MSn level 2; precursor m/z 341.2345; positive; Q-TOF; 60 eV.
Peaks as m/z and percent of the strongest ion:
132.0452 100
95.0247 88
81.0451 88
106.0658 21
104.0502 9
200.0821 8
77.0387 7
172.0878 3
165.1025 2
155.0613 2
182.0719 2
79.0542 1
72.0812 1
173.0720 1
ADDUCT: [M+H]+
NEUTRAL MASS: 340.2263
PRECURSOR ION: C20H29N4O+
FRAGMENTS: 200.0821 C11H10N3O+; 132.0452 C8H6NO+; 106.0658 C7H8N+; 104.0502 C7H6N+; 95.0247 C4H3N2O+
DIAGNOSTIC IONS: 77.0387 = phenyl
FORMULA: C20H28N4O
RDBE: 9
GROUPS: amide; tertiary amine; benzene ring; pyrrolidine; pyrazole
SMILES: CCC(CC)n1ccc(C(=O)Nc2ccccc2CN2CCCC2)n1
